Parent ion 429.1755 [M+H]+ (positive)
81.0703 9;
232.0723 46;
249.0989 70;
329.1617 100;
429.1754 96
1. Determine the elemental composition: C19H23F3N4O4
2. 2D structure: CCCn1c(=O)[nH]c(=O)c2cc(C(=O)NC3CCCC(OCC(F)(F)F)C3)cnc21
3. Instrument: Bruker timsTOF Pro 2
4. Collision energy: 20 eV
5. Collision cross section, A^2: 198.5
